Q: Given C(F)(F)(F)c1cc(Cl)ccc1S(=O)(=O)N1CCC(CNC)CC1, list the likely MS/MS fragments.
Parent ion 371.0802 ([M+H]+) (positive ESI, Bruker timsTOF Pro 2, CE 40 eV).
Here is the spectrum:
<mz>340.0384 285.9909 271.9757 251.9694 242.9491 178.9878 175.9840 97.0889 96.0812 85.0887 84.0812 82.0660</mz>
<relInt>100 8 10 38 78 48 20 45 17 4 9 9</relInt>
<ann>"C13H14ClF3NO2S+" "C9H8ClF3NO2S+" "C8H6ClF3NO2S+" "C8H5ClF2NO2S+" "C7H3ClF3O2S+" "" "" "C6H11N+" "C6H10N+" "C5H11N+" "C5H10N+" "C5H8N+"</ann>
Ion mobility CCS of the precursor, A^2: 175.0
